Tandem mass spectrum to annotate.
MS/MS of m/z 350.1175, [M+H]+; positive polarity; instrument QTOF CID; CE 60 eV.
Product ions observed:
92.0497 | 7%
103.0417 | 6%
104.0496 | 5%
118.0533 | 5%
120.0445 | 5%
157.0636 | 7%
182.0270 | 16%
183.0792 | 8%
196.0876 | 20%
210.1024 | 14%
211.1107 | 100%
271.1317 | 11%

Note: [M+H]+ assumed; M = 350.1175 - 1.0073 = 349.1102 Da.
Searched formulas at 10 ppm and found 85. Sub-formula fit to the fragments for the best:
C15H17FN5O2P -0.5 ppm, 100%
C16H19N3O4S +1.7 ppm, 100%
C12H18F2N5O3P -3.7 ppm, 100%
Tied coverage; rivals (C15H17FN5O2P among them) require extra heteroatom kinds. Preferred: C16H19N3O4S, +1.7 ppm, RDBE 9.
Annotated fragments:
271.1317 C15H17N3O2+, loss of CH3O2S
210.1024 C13H12N3+, loss of C3H8O4S
196.0876 C12H10N3+, loss of C4H10O4S
118.0533 C7H6N2+, loss of C9H14NO4S
The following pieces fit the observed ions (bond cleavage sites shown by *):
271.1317 *c1ccc(-c2nnc3n2CCC(C(=O)OC)CC3)cc1
210.1024 *c1ccc(-c2nnc3n2CCC(*)CC3)cc1
Compound: c12nnc(-c3ccc(S(C)(=O)=O)cc3)n1CCC(C(=O)OC)CC2; Formula: C16H19N3O4S
